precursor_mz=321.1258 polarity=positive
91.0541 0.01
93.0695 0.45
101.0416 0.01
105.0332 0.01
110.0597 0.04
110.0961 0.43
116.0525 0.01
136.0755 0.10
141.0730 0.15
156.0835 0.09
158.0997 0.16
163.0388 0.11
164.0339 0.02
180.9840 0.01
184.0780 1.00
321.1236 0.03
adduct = [M+H]+
neutral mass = 320.1195
candidate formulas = C16H23ClF2S (+2.6 ppm), C16H20N2O3S (-2.9 ppm), C13H22Cl2N4O (+4.6 ppm), C14H19F3N2OS (+4.7 ppm); 29 CHNOPSFCl formulas within 5 ppm
formula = C16H20N2O3S
precursor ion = C16H21N2O3S+
groups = urea, thioether, benzene ring, piperidine, pyrrolidine
smiles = CSC1CC2CCC(C1)N2C(=O)Nc1ccc2c(c1)OCO2
instrument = Orbitrap ID-X
collision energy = NCE 30%
